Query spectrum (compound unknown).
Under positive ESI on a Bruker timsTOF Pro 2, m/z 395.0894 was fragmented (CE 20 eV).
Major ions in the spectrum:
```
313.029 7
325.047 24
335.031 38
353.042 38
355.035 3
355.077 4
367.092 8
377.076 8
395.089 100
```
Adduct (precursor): [M+H]+. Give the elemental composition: C15H17F3N2O5S. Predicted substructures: carboxylic acid; lactam; sulfonamide; benzene ring; piperazine; trifluoromethyl. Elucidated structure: CC(C)N1CCN(S(=O)(=O)c2ccc(C(=O)O)c(C(F)(F)F)c2)CC1=O.
